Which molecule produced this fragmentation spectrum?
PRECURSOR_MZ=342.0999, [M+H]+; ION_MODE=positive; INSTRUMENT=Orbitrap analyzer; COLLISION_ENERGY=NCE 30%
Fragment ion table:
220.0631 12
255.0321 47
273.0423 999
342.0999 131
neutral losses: C4H9NO (morpholine) to 255.0321
formula: C18H16ClN3O2
name: 4-[3-(4-CHLOROPHENYL)IMIDAZO[1,2-A]PYRIDINE-2-CARBONYL]MORPHOLINE
smiles: O=C(c1nc2ccccn2c1-c1ccc(Cl)cc1)N1CCOCC1
